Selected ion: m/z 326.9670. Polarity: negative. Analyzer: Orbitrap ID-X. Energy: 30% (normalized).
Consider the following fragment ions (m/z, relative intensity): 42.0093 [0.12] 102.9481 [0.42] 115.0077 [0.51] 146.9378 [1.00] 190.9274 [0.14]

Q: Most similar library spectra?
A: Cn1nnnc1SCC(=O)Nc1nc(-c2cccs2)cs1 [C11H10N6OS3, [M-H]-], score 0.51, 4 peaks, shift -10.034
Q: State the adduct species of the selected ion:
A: [M-H]-
Q: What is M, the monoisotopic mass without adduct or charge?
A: 327.9742
Q: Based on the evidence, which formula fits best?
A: C9H9BrN6OS
Q: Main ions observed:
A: 115.0077 C2H3N4S-
Q: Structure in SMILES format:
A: S(CC(=O)Nc1ccc(Br)cn1)c1nnnn1C
Q: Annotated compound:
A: N-(5-bromopyridin-2-yl)-2-(1-methyltetrazol-5-yl)sulfanylacetamide
